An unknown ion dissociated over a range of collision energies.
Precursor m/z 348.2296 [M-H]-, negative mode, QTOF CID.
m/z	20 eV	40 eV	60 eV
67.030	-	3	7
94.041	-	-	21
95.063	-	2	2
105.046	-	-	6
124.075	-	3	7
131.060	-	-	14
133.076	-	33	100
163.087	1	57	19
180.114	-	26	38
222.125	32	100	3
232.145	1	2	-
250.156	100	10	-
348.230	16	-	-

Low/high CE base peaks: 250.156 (C13H20N3O2-) / 133.076 (C8H9N2-).
Best-fit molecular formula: C19H31N3O3. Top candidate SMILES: CCn1ccnc1C(NC(=O)CC1(O)CCCCC1)C1CCOCC1.
